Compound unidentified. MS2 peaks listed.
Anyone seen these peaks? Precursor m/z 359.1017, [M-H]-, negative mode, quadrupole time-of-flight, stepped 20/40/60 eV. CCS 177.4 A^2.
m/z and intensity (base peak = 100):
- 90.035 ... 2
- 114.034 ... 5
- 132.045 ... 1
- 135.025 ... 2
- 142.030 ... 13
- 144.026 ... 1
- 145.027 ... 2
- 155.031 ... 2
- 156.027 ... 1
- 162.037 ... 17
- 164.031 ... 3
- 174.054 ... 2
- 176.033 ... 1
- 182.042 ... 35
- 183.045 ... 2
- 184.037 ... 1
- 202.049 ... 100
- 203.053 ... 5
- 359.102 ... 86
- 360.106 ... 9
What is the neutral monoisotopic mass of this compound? 360.1086
Major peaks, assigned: 202.049 C9H7F3NO-, 182.042 C9H6F2NO-, 162.037 C9H5FNO-, 142.030 C9H4NO-, 114.034 C8H4N-
Formula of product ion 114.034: C8H4N-
Formula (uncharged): C19H15F3N2O2
Number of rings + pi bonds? 12
Structure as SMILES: O=C(Cc1c[nH]c2ccccc12)N1CCOc2ccc(C(F)(F)F)cc21
